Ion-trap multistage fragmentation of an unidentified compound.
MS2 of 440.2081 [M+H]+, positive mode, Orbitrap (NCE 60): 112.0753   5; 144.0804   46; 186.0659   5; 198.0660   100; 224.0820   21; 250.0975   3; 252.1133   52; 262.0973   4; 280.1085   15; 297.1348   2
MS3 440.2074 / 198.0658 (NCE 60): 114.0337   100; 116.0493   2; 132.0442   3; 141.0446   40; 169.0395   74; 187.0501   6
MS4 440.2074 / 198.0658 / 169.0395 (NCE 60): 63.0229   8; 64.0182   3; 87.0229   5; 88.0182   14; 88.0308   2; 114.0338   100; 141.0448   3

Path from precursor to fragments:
C26H26N5O2+, minus C15H18N2O gives C11H8N3O+, minus CH3N gives C10H5N2O+
1. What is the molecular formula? C26H25N5O2
2. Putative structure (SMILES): [nH]1cc(CCNC(=O)C2CCN(c3ncnc4c3oc3ccccc34)CC2)c2ccccc12
